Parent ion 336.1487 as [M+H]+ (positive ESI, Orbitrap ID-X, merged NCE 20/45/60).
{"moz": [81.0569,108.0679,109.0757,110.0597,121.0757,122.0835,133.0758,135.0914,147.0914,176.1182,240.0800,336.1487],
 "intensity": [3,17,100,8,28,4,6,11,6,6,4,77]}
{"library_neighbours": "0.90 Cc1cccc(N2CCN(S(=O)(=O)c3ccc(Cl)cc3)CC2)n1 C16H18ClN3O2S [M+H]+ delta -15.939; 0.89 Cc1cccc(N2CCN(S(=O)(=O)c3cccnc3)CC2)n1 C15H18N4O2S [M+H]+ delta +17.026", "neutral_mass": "335.1416", "candidate_formulas": "C15H21N5O2S (-0.5 ppm), C10H22ClN9S (+2.0 ppm), C10H24F2N3O5P (-2.2 ppm), C9H24Cl2FN7O (+3.2 ppm), C10H24F3N5S2 (-3.3 ppm); 23 CHNOPSFCl formulas within 5 ppm", "formula": "C15H21N5O2S", "fragments": "135.0914 C8H11N2+; 133.0758 C8H9N2+; 121.0757 C7H9N2+; 109.0757 C6H9N2+; 108.0679 C6H8N2+", "smiles": "Cc1ccnc(N2CCN(S(=O)(=O)c3c(C)cnn3C)CC2)c1"}
